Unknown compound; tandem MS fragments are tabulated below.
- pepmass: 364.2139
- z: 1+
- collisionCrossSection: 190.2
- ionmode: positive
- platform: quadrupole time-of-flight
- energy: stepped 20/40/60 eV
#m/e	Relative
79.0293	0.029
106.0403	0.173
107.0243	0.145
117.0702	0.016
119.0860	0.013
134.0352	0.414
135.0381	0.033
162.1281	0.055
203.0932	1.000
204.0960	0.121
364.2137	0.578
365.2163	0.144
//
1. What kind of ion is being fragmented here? [M+H]+
2. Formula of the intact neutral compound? C21H25N5O
3. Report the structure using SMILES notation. CC(C)c1nnc2ccc(NC(=O)N3CCCc4ccccc4CC3)cn12
